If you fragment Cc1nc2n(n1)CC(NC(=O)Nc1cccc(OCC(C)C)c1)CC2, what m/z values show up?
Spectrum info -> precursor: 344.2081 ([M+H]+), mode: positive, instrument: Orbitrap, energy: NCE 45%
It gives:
#m/z Intensity
110.060 146
124.087 23
136.087 313
137.034 96
137.107 43
153.113 54
165.066 22
166.123 50
179.093 1000
180.150 71
206.129 31
